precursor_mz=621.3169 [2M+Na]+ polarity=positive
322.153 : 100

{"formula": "C17H21N3O2", "instrument": "Bruker timsTOF Pro 2", "collision_energy": "20 eV", "ccs": "241.6"}
